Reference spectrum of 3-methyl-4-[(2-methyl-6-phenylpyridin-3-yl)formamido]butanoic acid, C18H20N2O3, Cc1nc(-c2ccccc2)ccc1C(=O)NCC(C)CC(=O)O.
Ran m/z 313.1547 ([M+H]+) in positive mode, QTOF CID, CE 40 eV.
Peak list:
major (over 30%): 168.0815 [C12H10N+]	196.0763 [C13H10NO+]
moderate (5 to 30%): 313.1555 [C18H21N2O3+]	141.0706	167.0738 [C12H9N+]	170.0966 [C12H12N+]
minor (up to 5%): 198.0924 [C13H12NO+]	213.1027 [C13H13N2O+]
